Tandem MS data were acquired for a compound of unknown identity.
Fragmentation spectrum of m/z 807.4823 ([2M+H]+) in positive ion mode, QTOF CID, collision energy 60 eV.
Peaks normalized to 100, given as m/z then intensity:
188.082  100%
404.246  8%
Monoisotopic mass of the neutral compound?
403.2372
Ion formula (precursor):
C48H59N10O2+
What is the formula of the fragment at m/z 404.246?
C24H30N5O+
Formula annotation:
C24H29N5O
Index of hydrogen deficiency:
13
Which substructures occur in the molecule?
amide, tertiary amine, benzene ring, pyrrolidine, pyrazole, pyrimidine
Any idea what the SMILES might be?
Cc1cc(C)n2nc(C)c(C(=O)N3CCC4(CCN(Cc5ccccc5)C4)C3)c2n1
Which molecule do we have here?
2-benzyl-7-{2,5,7-trimethylpyrazolo[1,5-a]pyrimidine-3-carbonyl}-2,7-diazaspiro[4.4]nonane
